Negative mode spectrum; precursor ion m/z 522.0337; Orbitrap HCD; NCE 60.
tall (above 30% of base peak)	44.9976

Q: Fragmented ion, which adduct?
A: [M+HCOO]-
Q: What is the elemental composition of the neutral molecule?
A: C20H20BrN3O4S
Q: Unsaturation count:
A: 12
Q: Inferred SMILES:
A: O=C(OCCN1CCN(C2=NS(=O)(=O)c3ccccc32)CC1)c1ccccc1Br
